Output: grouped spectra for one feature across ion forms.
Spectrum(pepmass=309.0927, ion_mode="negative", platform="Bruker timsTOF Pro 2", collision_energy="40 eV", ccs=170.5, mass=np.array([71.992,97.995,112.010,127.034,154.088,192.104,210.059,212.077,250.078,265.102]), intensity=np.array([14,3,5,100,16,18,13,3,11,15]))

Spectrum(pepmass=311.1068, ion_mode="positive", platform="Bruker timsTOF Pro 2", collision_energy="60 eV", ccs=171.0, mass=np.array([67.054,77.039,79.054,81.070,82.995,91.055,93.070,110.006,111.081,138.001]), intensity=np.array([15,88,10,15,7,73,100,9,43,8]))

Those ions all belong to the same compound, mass 310.1000 from 309.0927 as [M-H]-, 310.0995 from 311.1068 as [M+H]+.
Formula	C14H18N2O4S
Fragments	from the [M+H]+ precursor, 111.081 C7H11O+; 93.070 C7H9+; 91.055 C7H7+; 81.070 C6H9+; 77.039 C6H5+
Smiles	Cc1sc(CNC(=O)C2OCC3CCCC32)nc1C(=O)O
